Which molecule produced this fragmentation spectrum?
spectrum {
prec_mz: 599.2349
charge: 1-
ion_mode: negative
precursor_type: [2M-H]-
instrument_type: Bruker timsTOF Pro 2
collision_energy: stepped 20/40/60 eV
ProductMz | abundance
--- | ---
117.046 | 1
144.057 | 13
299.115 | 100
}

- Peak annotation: 299.115 C15H15N4O3-; 144.057 C8H6N3-
- Deduce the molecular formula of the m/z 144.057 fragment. C8H6N3-
- Give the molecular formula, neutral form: C15H16N4O3
- What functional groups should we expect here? carboxylic acid, amide, benzene ring, piperidine
- Canonical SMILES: O=C(O)C1CCN(C(=O)c2ncn(-c3ccccc3)n2)CC1
